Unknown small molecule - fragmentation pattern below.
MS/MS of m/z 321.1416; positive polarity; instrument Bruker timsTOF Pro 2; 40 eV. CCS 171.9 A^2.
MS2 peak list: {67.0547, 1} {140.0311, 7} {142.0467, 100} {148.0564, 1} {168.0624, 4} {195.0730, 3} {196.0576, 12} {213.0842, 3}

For [M+H]+ the neutral molecule weighs 321.1416 - 1.0073 = 320.1343.
Formula: C17H18F2N2O2, +2.2 ppm, RDBE 9 (one of 46 candidates at 10 ppm).
Breaking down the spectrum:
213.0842 C10H11F2N2O+, loss of C7H8O
196.0576 C10H8F2NO+, loss of C7H11NO
168.0624 C9H8F2N+, loss of C8H11NO2
142.0467 C7H6F2N+, loss of C10H13NO2
140.0311 C7H4F2N+, loss of C10H15NO2
Substructures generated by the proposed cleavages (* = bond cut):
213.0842 *NC1CCN(c2c(F)cccc2F)C1=O
196.0576 *C1CCN(c2c(F)cccc2F)C1=O
142.0467 *CN(*)c1c(F)cccc1F
140.0311 *CN(*)c1c(F)cccc1F
The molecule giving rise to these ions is O=C(CC1C=CCC1)NC1CCN(c2c(F)cccc2F)C1=O (C17H18F2N2O2).
